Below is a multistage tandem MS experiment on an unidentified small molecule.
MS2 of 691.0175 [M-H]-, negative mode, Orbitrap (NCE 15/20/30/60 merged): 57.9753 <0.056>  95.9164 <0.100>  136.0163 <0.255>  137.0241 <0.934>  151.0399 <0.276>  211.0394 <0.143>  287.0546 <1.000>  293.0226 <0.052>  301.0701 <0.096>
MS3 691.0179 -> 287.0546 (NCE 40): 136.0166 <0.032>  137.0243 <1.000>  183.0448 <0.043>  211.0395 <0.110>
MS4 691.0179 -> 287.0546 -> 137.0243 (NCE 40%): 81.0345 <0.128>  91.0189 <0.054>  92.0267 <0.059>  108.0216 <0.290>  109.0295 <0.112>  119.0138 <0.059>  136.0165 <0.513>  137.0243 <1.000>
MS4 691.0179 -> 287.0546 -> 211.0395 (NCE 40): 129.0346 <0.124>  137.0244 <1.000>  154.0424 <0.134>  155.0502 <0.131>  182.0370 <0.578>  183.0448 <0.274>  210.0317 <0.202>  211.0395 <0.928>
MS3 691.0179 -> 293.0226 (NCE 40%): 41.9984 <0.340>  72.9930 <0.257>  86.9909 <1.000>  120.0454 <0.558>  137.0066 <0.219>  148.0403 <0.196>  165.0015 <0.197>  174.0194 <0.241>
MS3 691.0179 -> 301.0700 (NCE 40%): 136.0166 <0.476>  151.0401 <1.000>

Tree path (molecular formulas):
C28H23N2O11S4- -(C16H14O6S3)-> C12H9N2O5S-
Anyone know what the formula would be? C28H24N2O11S4. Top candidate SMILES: C12=COC=CC(OC(=O)c3ccc(OC)c(Oc4cc(C=O)ccc4O)c3)C1N1C(=O)C3(OC)SSSSC1(C(=O)N3C)C2O.
